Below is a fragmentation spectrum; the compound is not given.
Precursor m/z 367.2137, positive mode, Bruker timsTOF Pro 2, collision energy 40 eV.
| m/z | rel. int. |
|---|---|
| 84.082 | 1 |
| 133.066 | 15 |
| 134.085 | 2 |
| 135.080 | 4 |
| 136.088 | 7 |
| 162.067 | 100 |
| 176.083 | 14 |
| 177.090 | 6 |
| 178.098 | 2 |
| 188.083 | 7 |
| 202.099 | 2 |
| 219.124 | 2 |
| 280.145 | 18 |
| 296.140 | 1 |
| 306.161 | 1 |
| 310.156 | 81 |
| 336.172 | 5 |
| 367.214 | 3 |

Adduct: [M+H]+
Formula: C21H26N4O2
Smiles: CN1CCN(c2ccc(NC(=O)CC3OCCc4ccccc43)cn2)CC1
